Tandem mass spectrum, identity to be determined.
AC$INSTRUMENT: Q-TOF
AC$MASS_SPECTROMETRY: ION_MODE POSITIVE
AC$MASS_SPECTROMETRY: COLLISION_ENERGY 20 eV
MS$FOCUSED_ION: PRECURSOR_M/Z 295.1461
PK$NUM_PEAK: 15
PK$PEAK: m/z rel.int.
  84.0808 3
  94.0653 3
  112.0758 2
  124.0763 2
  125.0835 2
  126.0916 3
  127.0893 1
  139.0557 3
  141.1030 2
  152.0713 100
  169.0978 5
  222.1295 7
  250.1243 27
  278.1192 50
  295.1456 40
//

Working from [M+H]+: M = 295.1461 - 1.0073 = 294.1388 Da.
Against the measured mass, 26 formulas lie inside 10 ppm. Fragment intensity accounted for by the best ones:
C8H19FN8OS +0.6 ppm, 96%
C15H19FN2O3 +2.9 ppm, 100%
C10H20ClFN6O +5.8 ppm, 96%
C9H20FN6O2P +6.4 ppm, 87%
C18H18N2O2 +6.8 ppm, 82%
Best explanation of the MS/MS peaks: C15H19FN2O3 (+2.9 ppm, RDBE 7).
The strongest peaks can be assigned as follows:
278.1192 C15H17FNO3+, loss of ammonia (H3N)
250.1243 C14H17FNO2+, loss of formamide (or NH3 + CO) (CH3NO)
222.1295 C13H17FNO+, loss of C2H3NO2
126.0916 C7H12NO+, loss of C8H8FNO2
94.0653 C6H8N+, loss of C9H12FNO3
Matched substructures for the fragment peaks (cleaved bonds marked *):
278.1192 *C(=O)C1CCCN(C(=O)COc2cc(F)ccc2C)C1
250.1243 *C1CCCN(C(=O)COc2cc(F)ccc2C)C1
126.0916 *CC(=O)N1CCCC(*)C1
The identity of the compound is Cc1ccc(F)cc1OCC(=O)N1CCCC(C(N)=O)C1, formula C15H19FN2O3.
